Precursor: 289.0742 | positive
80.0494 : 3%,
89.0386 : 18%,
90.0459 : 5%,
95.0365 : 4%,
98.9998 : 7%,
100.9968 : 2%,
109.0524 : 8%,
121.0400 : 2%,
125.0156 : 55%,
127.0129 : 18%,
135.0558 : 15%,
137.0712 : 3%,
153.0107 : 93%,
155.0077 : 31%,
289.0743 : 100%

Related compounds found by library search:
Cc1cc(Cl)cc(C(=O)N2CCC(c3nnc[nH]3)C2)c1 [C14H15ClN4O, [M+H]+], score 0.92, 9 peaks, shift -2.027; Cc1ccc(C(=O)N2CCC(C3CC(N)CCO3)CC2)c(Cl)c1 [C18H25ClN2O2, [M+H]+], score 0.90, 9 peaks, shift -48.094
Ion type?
[M+H]+
Molecular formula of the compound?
C15H13ClN2O2
Assign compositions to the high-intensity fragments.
153.0107 C8H6ClO+; 135.0558 C7H7N2O+; 125.0156 C7H6Cl+; 90.0459 C7H6+; 89.0386 C7H5+
What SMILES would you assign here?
Cc1cccc(C(=O)N2CCOc3ccncc32)c1Cl
Which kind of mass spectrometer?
Bruker timsTOF Pro 2
CE:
20/40/60 eV combined
CCS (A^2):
162.6
